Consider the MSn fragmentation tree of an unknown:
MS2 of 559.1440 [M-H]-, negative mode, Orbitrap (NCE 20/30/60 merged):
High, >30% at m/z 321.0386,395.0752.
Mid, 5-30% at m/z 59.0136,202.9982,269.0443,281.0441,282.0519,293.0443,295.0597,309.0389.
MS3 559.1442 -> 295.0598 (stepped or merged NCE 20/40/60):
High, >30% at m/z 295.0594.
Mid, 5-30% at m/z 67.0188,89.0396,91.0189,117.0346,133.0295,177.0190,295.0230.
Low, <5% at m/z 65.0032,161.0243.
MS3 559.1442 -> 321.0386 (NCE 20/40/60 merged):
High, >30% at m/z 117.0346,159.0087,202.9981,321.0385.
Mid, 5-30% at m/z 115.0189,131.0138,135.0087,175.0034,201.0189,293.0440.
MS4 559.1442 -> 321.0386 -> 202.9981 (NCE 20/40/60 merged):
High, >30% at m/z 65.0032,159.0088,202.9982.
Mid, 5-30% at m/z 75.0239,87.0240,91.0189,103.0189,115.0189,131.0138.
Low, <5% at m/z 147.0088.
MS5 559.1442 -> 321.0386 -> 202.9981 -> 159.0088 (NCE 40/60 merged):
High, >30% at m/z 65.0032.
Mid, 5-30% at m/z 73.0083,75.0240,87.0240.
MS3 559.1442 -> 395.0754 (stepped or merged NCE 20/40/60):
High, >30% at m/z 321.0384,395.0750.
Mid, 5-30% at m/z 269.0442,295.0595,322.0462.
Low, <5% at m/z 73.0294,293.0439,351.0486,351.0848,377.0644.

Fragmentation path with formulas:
C27H27O13- -(C10H16O8)-> C17H11O5-
C27H27O13- -(C9H18O7)-> C18H9O6- -(C8H6O)-> C10H3O5- -(CO2)-> C9H3O3-
C27H27O13- -(C6H12O5)-> C21H15O8-
{"formula": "C27H28O13", "class": "Flavonoid glycosides", "np_class": "Shikimates and Phenylpropanoids; Flavonoids; Flavones", "smiles": "CC1OC(c2c(O)cc3oc(-c4ccc(O)cc4)cc(=O)c3c2O)C(OC2OC(C)C(O)C(O)C2O)C(O)C1=O"}
